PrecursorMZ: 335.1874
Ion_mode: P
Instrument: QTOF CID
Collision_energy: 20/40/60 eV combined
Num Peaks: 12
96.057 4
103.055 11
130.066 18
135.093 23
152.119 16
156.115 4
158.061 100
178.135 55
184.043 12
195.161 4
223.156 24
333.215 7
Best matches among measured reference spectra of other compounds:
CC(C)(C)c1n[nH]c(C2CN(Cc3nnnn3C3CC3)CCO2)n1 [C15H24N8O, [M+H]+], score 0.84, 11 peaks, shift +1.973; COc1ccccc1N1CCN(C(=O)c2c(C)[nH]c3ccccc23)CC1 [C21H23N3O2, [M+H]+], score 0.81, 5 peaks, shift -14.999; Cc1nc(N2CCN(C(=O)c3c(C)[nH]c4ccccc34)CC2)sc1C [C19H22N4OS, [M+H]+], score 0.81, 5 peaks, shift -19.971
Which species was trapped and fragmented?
[M+H]+
Which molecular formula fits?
C20H22N4O
Can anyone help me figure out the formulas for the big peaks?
178.135 C10H16N3+, 158.061 C10H8NO+, 135.093 C8H11N2+
Proposed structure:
C(=O)(c1c(C)[nH]c2ccccc12)N1CCN(c2cc(C)ccn2)CC1
